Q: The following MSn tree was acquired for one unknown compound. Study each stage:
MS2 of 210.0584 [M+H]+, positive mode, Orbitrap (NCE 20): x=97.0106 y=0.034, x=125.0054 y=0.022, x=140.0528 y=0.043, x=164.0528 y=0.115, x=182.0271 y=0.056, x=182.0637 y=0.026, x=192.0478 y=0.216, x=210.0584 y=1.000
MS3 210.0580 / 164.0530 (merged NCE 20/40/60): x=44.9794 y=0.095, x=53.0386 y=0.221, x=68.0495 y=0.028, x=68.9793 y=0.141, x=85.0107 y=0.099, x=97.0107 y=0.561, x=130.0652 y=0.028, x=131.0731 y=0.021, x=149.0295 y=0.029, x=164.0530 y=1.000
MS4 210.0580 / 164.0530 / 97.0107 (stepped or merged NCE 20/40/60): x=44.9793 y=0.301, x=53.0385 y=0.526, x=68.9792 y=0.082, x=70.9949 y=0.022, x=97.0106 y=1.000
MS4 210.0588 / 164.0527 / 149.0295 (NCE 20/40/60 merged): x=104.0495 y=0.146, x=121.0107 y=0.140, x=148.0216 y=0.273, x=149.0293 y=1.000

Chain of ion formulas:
C10H12NO2S+, minus CH2O2 gives C9H10NS+, minus CH3 gives C8H7NS+
Formula: C10H11NO2S
Smiles: C1CC1c1nc(C2CC2)sc1C(=O)O
